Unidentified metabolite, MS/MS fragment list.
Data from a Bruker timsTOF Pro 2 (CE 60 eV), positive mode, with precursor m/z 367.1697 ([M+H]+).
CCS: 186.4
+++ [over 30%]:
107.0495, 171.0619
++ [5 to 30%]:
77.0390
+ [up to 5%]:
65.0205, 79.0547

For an [M+H]+ ion, the uncharged species has mass 367.1697 - 1.0073 = 366.1624 Da.
10 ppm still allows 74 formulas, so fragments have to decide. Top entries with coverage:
C18H23F5O2 +1.6 ppm, 100%
C16H20F2N6O2 +2.3 ppm, 100%
C21H22F4O +4.8 ppm, 100%
C20H24F2O4 -5.0 ppm, 100%
Coverage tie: C16H20F2N6O2 and C18H23F5O2. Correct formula C16H20F2N6O2, mass error +2.3 ppm, RDBE 9.
Consistent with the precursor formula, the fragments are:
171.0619 C9H9F2O+, loss of C7H12N6O
107.0495 C7H7O+, loss of C9H14F2N6O; hydroxybenzyl
79.0547 C6H7+, loss of C10H14F2N6O2
77.0390 C6H5+, loss of C10H16F2N6O2; phenyl
The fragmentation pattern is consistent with O=C(Cn1cnnn1)N1CCN(Cc2ccc(OCC(F)F)cc2)CC1, formula C16H20F2N6O2.
